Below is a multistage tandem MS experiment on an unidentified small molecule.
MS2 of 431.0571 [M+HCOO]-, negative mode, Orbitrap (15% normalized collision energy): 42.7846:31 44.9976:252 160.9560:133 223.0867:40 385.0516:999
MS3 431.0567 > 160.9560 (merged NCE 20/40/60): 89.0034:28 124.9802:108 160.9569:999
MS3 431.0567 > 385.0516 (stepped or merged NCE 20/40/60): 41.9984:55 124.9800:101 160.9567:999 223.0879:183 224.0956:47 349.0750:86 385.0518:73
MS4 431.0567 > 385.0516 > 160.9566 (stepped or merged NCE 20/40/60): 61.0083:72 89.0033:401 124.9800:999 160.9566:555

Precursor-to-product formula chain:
C21H17Cl2N2O4- -(C15H14N2O3)-> C6H3Cl2O-
C21H17Cl2N2O4- -(CH2O2)-> C20H15Cl2N2O2- -(C14H12N2O)-> C6H3Cl2O-
Formula	C20H16Cl2N2O2
Smiles	O=C(NCc1ccccn1)c1ccc(COc2cc(Cl)ccc2Cl)cc1
Name	4-[(2,5-dichlorophenoxy)methyl]-N-(pyridin-2-ylmethyl)benzamide
